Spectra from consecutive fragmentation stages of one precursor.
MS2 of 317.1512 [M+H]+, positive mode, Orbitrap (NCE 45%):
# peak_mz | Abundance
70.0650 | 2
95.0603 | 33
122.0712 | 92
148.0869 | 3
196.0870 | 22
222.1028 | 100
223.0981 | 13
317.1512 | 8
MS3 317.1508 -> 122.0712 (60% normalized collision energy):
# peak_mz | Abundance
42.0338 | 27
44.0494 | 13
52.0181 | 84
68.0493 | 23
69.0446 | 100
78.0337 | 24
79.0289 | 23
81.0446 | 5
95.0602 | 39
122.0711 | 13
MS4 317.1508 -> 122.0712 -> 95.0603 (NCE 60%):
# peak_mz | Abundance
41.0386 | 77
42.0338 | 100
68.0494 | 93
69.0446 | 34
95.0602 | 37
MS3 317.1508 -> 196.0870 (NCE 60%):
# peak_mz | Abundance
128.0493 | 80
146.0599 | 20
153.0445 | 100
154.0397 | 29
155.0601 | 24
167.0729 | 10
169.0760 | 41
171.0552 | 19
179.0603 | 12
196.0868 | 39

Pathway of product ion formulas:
C18H17N6+ -(C12H9N3)-> C6H8N3+ -(CHN)-> C5H7N2+
C18H17N6+ -(C6H7N3)-> C12H10N3+
formula	C18H16N6
smiles	N#Cc1cc2ccccc2nc1N1CCN(c2ccncn2)CC1
